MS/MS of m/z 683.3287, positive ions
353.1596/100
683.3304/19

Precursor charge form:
[2M+Na]+
Top-ranked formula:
C17H22N4O3
Determine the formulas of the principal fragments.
353.1596 C17H22N4NaO3+
MS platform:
Bruker timsTOF Pro 2
Collision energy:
20 eV
Collision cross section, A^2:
246.9
